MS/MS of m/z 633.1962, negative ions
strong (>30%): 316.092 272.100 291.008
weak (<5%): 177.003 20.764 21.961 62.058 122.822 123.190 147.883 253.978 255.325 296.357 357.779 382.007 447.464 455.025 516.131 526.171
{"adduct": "[2M-H]-", "neutral_mass": "317.1012", "formula": "C15H15N3O5", "fragments": "316.092 C15H14N3O5-", "instrument": "Bruker timsTOF Pro 2", "collision_energy": "20/40/60 eV combined", "ccs": "247.0"}
